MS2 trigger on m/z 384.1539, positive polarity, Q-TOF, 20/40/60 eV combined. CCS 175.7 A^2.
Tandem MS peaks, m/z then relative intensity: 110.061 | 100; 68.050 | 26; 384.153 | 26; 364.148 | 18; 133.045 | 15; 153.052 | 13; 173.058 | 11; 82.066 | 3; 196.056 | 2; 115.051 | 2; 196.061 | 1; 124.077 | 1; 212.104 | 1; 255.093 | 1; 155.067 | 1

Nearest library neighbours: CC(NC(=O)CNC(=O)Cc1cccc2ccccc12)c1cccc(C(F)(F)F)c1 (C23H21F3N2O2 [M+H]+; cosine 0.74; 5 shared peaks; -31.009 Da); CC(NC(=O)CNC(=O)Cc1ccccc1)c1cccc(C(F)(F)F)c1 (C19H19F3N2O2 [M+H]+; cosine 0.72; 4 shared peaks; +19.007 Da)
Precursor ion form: [M+H]+
What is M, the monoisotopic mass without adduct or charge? 383.1457
Formula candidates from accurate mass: C21H22FN3OS (-0.4 ppm), C18H20F3N3O3 (+2.5 ppm), C10H19F2N9O5 (-2.9 ppm), C24H18FN3O (+8.4 ppm); 100 CHNOPSFCl formulas within 10 ppm
Which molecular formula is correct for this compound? C18H20F3N3O3
Double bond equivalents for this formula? 9
Canonical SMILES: CN(Cc1c(C)noc1C)C(=O)C(=O)NC(C)c1cccc(C(F)(F)F)c1
